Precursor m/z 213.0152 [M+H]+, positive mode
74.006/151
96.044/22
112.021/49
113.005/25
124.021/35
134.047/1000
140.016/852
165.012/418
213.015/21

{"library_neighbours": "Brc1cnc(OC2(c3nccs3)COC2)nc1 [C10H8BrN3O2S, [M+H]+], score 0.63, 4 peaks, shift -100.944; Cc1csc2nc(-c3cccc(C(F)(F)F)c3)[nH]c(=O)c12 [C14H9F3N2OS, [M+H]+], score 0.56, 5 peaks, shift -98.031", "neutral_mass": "212.0078", "formula": "C8H8N2OS2", "smiles": "c12ccccc1[S+]([O-])N=C(SC)N2", "instrument": "Orbitrap ID-X", "collision_energy": "30% (normalized)"}
